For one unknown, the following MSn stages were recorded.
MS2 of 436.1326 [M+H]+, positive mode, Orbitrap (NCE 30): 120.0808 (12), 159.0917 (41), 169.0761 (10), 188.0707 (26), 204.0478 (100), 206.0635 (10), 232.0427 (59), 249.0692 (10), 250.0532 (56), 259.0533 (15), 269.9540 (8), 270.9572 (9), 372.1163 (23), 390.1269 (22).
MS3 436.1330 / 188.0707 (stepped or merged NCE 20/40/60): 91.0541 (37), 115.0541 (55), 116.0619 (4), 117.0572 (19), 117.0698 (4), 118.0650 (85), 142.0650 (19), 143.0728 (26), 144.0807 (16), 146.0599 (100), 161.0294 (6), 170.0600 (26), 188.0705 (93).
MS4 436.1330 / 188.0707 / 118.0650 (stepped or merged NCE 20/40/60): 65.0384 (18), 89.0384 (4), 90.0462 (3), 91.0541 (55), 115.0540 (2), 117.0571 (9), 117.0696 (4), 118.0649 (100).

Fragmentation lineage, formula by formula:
C23H22N3O4S+, minus C12H12N2O2S gives C11H10NO2+, minus C3H2O2 gives C8H8N+
{"formula": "C23H21N3O4S", "smiles": "c1(-c2ccc(OC)cc2)nc(CC(=O)NC(Cc2c[nH]c3ccccc23)C(=O)O)cs1"}
